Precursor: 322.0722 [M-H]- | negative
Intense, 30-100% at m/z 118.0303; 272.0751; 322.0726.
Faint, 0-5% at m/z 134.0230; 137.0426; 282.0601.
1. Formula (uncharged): C16H15F2NO2S
2. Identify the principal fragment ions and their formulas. 272.0751 C15H14NO2S-, 118.0303 C7H4NO-
3. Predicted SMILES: C(=O)(Nc1ccccc1OC(F)F)c1cc2c(s1)CCCC2
4. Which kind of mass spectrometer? Bruker timsTOF Pro 2
5. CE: 20 eV
6. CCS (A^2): 174.3
